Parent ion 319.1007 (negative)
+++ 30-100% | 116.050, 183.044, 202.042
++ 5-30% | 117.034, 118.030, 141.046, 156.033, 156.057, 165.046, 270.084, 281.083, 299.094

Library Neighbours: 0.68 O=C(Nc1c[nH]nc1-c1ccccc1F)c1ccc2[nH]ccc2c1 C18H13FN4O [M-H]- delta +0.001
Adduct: [M-H]-
Formula: C18H13FN4O
Precursor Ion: C18H12FN4O-
Fragments: 299.094 C18H11N4O-, 281.083 C18H9N4-, 202.042 C10H5FN3O-, 183.044 C10H5N3O-, 116.050 C8H6N-
Smiles: Cc1c(C#N)cccc1C(=O)Nc1cn[nH]c1-c1ccccc1F
Instrument: Bruker timsTOF Pro 2
Collision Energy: 40 eV
Ccs: 174.9
